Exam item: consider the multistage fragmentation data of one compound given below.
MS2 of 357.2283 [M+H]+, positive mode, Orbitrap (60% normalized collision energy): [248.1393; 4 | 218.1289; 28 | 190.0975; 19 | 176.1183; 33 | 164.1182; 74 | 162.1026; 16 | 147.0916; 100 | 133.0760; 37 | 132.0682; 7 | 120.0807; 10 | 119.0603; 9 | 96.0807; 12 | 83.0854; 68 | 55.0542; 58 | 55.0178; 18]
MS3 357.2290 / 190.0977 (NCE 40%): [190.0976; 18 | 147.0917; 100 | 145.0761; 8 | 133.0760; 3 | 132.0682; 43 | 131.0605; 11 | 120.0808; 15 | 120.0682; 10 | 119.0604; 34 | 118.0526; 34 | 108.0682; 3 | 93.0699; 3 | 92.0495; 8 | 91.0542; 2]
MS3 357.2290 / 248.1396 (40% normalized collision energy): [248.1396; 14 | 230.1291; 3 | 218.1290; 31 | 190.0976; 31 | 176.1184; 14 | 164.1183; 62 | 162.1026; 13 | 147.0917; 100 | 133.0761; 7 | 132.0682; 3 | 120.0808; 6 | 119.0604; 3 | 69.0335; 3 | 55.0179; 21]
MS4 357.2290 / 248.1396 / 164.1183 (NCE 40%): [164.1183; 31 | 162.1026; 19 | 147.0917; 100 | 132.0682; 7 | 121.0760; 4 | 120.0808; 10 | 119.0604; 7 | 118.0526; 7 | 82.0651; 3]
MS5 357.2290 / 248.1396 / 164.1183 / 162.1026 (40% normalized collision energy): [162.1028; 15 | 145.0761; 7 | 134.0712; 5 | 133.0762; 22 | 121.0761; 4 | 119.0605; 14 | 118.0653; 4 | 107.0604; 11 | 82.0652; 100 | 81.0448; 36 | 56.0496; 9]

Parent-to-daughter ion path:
C20H29N4O2+, minus C10H17NO gives C10H12N3O+
{"formula": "C20H28N4O2", "smiles": "O=C(C1CN(C(=O)C2CCCCC2)C1)N1CCC(c2ccncn2)CC1"}
